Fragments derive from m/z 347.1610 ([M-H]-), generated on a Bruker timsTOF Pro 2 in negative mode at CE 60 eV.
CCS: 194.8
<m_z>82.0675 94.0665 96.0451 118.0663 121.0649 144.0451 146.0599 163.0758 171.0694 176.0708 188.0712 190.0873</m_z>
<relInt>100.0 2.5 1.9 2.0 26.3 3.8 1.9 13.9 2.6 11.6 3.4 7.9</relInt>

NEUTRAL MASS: 348.1685
PRECURSOR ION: C18H23N2O5-
FRAGMENTS: 163.0758 C10H11O2-, 121.0649 C8H9O-, 82.0675 C5H8N-
FORMULA: C18H24N2O5
RDBE: 8
GROUPS: carboxylic acid; amide; methoxy; tertiary amine; benzene ring; piperazine
SMILES: C1CN(C(=O)c2ccc(COC)cc2)CCN1C1(C(=O)O)CCOC1
NAME: 3-{4-[4-(methoxymethyl)benzoyl]piperazin-1-yl}oxolane-3-carboxylic acid
